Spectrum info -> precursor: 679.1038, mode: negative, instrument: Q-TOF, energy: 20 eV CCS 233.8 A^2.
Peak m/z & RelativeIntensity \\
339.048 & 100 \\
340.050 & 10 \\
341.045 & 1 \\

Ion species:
[2M-H]-
What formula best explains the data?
C14H16N2O4S2
Fragment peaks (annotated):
339.048 C14H15N2O4S2-
